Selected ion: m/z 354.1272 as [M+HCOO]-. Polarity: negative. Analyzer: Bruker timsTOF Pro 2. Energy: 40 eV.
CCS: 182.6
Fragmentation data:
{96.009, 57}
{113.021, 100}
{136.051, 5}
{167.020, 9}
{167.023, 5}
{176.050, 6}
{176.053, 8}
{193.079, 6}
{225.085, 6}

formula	C15H17F2N3O2
smiles	CCC(NC(=O)NCc1cc(C)no1)c1cc(F)ccc1F
name	1-[1-(2,5-difluorophenyl)propyl]-3-[(3-methyl-1,2-oxazol-5-yl)methyl]urea
